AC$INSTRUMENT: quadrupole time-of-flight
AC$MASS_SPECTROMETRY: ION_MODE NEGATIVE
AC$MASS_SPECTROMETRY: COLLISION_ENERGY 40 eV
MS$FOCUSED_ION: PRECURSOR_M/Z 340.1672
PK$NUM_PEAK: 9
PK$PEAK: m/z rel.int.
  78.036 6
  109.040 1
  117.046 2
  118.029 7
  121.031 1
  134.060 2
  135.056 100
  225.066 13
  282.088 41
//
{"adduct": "[M-H]-", "precursor_ion": "C19H22N3O3-", "fragments": "282.088 C15H12N3O3-, 135.056 C7H7N2O-, 118.029 C7H4NO-, 78.036 C5H4N-", "formula": "C19H23N3O3", "groups": "amide; benzene ring; pyridine", "smiles": "CNC(=O)c1ccc(C(=O)NC(C)c2ccc(OC(C)C)cc2)cn1"}
